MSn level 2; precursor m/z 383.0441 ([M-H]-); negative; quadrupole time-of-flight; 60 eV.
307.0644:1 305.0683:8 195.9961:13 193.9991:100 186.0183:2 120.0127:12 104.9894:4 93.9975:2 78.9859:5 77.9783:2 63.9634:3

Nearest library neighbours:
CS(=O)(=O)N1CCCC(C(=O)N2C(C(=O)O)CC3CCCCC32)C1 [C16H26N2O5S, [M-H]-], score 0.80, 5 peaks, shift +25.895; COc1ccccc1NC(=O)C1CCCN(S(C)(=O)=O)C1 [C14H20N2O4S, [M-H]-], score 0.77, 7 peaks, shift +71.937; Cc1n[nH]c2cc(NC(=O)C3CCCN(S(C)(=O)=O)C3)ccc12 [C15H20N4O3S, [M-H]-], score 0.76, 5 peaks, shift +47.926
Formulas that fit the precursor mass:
C10H15ClF2N8S2 (-1.0 ppm), C14H16ClF3N2O3S (-2.2 ppm), C17H17FO5S2 (+3.2 ppm), C11H18Cl2N6O3S (-6.3 ppm); 211 CHNOPSFCl formulas within 10 ppm
Formula:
C14H16ClF3N2O3S
Candidate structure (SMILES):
CS(=O)(=O)N1CCCC(C(=O)Nc2ccc(Cl)c(C(F)(F)F)c2)C1
